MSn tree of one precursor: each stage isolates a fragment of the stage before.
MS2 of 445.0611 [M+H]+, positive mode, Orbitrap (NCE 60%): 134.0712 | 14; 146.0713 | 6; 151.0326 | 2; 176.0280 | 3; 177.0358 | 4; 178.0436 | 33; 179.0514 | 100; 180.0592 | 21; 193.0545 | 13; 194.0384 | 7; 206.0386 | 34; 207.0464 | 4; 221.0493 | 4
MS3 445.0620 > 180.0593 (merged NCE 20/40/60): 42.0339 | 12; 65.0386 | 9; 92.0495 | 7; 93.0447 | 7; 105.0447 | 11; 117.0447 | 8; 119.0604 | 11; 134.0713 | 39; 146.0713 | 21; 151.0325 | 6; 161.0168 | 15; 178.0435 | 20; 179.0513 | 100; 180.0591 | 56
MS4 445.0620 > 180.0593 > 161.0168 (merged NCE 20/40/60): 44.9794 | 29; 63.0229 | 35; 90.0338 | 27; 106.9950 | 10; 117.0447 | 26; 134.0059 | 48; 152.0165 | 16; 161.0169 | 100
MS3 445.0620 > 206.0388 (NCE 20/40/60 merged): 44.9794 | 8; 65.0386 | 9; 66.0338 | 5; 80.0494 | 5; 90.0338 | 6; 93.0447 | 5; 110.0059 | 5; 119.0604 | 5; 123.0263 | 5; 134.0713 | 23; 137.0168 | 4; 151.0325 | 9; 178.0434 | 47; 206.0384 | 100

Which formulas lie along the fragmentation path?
C17H16F3N4O3S2+ -(C9H6F3NO3S)-> C8H10N3S+ -(H5N)-> C8H5N2S+
C17H16F3N4O3S2+ -(C8H8F3NO2S)-> C9H8N3OS+
{"formula": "C17H15F3N4O3S2", "smiles": "S(=O)(=O)(c1ccc(CNC(=O)c2sc3nnc(C)c(C)c3c2N)cc1)C(F)(F)F"}
